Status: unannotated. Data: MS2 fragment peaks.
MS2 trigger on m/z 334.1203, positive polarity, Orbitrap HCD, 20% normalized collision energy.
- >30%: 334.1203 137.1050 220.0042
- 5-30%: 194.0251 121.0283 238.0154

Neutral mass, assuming [M+Na]+: 334.1203 - 22.9892 = 311.1311 Da.
Of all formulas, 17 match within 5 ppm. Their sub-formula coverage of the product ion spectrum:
C14H19ClFN5 -0.7 ppm, 80%
C12H15F2N7O +1.5 ppm, 89%
C14H21N3O3S +2.3 ppm, 95%
C12H23F2N3S2 +3.0 ppm, 80%
C10H20F2N5O2P -3.8 ppm, 54%
Scoring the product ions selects C14H21N3O3S (mass error +2.3 ppm, RDBE 6).
Subformula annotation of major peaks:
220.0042 C8H7NNaO3S+, loss of C6H14N2
194.0251 C7H9NNaO2S+, loss of C7H12N2O
137.1050 C6H14N2Na+, loss of C8H7NO3S
Substructure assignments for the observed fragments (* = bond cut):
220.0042 *C(=O)NS(=O)(=O)c1ccc(C)cc1
194.0251 *NS(=O)(=O)c1ccc(C)cc1
137.1050 *NN1CCCCCC1
Thus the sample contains tolazamide (C14H21N3O3S), drawn as Cc1ccc(S(=O)(=O)NC(=O)NN2CCCCCC2)cc1.
